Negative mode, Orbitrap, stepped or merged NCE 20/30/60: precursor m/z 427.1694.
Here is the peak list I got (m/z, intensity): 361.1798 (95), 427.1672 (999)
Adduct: [M+Cl]-
Formula: C22H29FO5
Class: Hydroxysteroids
Smiles: C1(O)(C(=O)CO)C(C)CC2C3CCC4=CC(=O)C=CC4(C)C3(F)C(O)CC21C
